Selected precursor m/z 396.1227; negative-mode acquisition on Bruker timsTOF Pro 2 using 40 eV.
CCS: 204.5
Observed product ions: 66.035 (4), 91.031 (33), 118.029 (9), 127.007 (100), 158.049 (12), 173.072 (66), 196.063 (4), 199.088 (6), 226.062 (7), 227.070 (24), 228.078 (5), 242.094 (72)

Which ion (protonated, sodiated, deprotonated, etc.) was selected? [M-H]-. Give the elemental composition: C20H20ClN5O2. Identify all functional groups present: amide, methoxy, benzene ring, pyridine, piperazine, pyrazole, aryl chloride. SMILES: n1[nH]c(C(=O)N2CCN(c3ncccc3Cl)CC2)cc1-c1ccccc1OC.
